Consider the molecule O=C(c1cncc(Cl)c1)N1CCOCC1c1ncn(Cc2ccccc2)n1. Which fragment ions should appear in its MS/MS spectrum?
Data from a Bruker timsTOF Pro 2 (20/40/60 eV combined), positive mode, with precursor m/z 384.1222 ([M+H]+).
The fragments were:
strong (>30%): 91.0547 183.0326 384.1228
medium (5-30%): 111.9953 139.9903 202.0982
weak (<5%): 76.0192 299.0706
Collision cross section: 195.3
